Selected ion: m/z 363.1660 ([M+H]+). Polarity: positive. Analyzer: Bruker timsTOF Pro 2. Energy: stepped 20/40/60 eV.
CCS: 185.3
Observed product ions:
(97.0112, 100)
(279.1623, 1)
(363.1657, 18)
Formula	C18H23FN4OS
Smiles	Cc1ncc(C(=O)N(C)CC2CC(F)CN2Cc2cccs2)c(C)n1
